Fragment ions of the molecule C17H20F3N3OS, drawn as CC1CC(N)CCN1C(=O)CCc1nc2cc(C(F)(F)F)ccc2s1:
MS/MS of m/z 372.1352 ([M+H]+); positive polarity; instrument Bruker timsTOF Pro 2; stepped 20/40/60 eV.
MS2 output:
```
98.097: 0.14 C6H12N+
115.123: 0.02 C6H15N2+
156.993: 0.02
176.999: 0.09
196.003: 0.03 C9H4F2NS+
204.010: 0.03 C8H5F3NS+
210.018: 0.03 C10H6F2NS+
216.010: 0.26 C9H5F3NS+
230.025: 0.55 C10H7F3NS+
232.022: 0.03
258.020: 1.00 C11H7F3NOS+
260.017: 0.07
372.136: 0.55 C17H21F3N3OS+
```
CCS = 187.1
